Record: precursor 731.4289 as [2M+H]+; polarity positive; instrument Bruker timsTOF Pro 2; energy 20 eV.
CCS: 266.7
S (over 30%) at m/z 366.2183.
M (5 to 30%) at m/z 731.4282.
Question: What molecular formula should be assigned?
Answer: C22H27N3O2
Question: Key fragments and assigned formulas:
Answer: 366.2183 C22H28N3O2+
Question: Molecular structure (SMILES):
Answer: c12ccccc1CC(C(=O)Nc1ccc(C)c(NC(=O)C(C)(C)C)c1)NC2
